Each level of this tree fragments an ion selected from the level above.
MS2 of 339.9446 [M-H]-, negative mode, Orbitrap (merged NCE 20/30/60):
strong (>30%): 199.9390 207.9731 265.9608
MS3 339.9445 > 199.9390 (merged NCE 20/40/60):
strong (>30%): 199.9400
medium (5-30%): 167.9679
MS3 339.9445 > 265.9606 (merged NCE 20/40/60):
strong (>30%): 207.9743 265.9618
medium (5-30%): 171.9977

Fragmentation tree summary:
C12H7ClN3OS3- -(C5H4N2OS)-> C7H3ClNS2-
Formula	C12H8ClN3OS3
Smiles	O=C(CSc1nc2cc(Cl)ccc2s1)Nc1nccs1
